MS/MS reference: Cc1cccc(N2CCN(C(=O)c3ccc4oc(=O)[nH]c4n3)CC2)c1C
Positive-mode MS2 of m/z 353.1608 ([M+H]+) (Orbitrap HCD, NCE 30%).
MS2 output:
peak	ProductMz	rel. int.	Ion
1	148.1120	15	C10H14N+
2	189.1386	13	C12H17N2+
3	191.1543	13	C12H19N2+
4	206.0560	42	C9H8N3O3+
5	232.0718	96	C11H10N3O3+
6	310.1187	100	C17H16N3O3+
7	353.1605	28	C19H21N4O3+
